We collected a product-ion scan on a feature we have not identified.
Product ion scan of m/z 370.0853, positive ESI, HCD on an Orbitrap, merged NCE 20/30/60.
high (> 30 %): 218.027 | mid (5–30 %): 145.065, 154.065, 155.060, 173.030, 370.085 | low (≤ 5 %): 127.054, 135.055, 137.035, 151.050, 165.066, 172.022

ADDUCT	[M+H]+
FORMULA	C18H15N3O4S
SMILES	C(=O)(CN1c2cccc3cccc(c23)S1(=O)=O)Nc1cccnc1OC
